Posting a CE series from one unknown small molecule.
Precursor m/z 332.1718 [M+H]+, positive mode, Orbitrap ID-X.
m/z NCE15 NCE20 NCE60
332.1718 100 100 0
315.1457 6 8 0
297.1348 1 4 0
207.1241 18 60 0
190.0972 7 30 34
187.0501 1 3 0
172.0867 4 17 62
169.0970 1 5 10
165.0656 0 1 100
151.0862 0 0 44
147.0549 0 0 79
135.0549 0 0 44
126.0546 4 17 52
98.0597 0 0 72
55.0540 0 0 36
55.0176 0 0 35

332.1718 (C16H22N5O3+) dominates at low energy and 165.0656 (C8H9N2O2+) at high energy.
Annotate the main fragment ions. 207.1241 C10H15N4O+; 190.0972 C10H12N3O+; 172.0867 C10H10N3+; 169.0970 C8H13N2O2+; 165.0656 C8H9N2O2+; 151.0862 C8H11N2O+; 147.0549 C8H7N2O+; 135.0549 C7H7N2O+
Molecular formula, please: C16H21N5O3
Structure, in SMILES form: NC(=O)c1cccnc1N1CCN(C(=O)C2CCNC(=O)C2)CC1
